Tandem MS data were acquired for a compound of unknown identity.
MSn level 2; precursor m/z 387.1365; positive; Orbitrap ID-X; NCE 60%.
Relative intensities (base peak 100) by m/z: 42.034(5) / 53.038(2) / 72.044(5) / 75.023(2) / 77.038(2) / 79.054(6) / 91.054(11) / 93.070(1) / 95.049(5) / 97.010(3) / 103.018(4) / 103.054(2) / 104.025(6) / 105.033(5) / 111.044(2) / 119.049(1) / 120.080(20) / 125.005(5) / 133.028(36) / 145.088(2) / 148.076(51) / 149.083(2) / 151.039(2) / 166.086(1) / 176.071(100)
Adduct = [M+H]+
Precursor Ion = C20H23N2O4S+
Fragments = 176.071 C10H10NO2+, 148.076 C9H10NO+, 133.028 C8H5O2+, 120.080 C8H10N+, 91.054 C7H7+
Diagnostic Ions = 105.033 = benzoyl
Formula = C20H22N2O4S
Rdbe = 11
Smiles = CN(C)C(=O)c1cccc(C(=O)NC2CC(S(=O)(=O)c3ccccc3)C2)c1
